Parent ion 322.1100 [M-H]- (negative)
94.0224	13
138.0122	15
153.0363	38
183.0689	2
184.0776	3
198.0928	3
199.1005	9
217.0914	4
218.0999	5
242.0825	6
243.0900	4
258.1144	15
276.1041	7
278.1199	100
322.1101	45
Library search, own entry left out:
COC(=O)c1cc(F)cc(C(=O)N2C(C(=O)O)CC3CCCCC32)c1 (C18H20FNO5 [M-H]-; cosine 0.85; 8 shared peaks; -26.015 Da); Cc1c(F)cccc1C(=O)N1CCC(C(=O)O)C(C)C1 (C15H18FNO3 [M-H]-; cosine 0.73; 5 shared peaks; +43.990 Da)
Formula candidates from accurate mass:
C8H20ClF2N5O4 (+0.3 ppm), C16H18FNO5 (+1.2 ppm), C20H18FNS (+8.9 ppm); 50 CHNOPSFCl formulas within 10 ppm
Identify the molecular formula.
C16H18FNO5
Rings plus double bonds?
8
Write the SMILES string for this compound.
COC(=O)c1cc(F)cc(C(=O)N2CCCC(C)C2C(=O)O)c1
MS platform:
Bruker timsTOF Pro 2
Energy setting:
20/40/60 eV combined
Collision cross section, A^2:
175.7
